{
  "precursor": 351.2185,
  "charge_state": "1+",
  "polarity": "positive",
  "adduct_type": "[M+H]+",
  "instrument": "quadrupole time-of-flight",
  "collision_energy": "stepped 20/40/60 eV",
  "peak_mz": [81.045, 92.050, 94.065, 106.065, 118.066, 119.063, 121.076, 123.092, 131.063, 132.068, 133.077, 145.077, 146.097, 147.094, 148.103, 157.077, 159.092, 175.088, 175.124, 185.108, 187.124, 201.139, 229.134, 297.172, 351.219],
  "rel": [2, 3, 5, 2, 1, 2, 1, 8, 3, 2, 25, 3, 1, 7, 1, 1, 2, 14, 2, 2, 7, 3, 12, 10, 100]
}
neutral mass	350.2107
precursor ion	C21H27N4O+
fragments	297.172 C17H21N4O+, 229.134 C14H17N2O+, 187.124 C12H15N2+, 175.088 C10H11N2O+, 147.094 C9H11N2+, 133.077 C8H9N2+, 123.092 C7H11N2+, 94.065 C6H8N+
formula	C21H26N4O
rdbe	11
groups	amide; pyridine; pyrazole
smiles	CN(Cc1cccnc1)C(=O)C1C2CCC1(c1ccnn1C1CCC1)C2
